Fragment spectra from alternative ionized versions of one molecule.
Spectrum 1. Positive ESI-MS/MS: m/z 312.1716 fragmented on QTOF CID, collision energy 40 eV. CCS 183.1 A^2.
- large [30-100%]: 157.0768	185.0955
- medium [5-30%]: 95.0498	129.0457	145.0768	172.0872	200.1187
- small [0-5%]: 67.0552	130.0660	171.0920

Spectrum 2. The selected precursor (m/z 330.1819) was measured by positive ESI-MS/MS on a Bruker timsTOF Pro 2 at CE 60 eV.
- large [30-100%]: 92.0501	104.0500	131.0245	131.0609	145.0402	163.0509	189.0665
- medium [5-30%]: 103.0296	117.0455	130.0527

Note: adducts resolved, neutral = 329.1749 from 312.1716 as [M+H-H2O]+, 329.1746 from 330.1819 as [M+H]+.
formula	C18H23N3O3
fragments	from the [M+H-H2O]+ precursor, 200.1187 C12H14N3+, 157.0768 C10H9N2+, 145.0768 C9H9N2+, 129.0457 C8H5N2+, 95.0498 C6H7O+
smiles	COC(=O)c1cccn2cc(CN3CCOCC3C3CCC3)nc12
